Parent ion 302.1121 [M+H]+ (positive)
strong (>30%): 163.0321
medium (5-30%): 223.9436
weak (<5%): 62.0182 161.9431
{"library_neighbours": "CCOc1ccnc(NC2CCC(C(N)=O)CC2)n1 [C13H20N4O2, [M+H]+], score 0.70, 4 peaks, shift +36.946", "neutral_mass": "301.1049", "candidate_formulas": "C16H16FN3S (-0.2 ppm), C10H24ClN3OS2 (-0.4 ppm), C14H18F2NO2P (+1.7 ppm), C9H20ClN3O6 (+2.5 ppm), C13H14F3N3O2 (+3.4 ppm); 19 CHNOPSFCl formulas within 5 ppm", "formula": "C16H16FN3S", "precursor_ion": "C16H17FN3S+", "fragments": "163.0321 C8H7N2S+", "smiles": "Fc1ccc(CCNCc2cn[nH]c2-c2cccs2)cc1", "instrument": "Orbitrap ID-X", "collision_energy": "NCE 20%"}
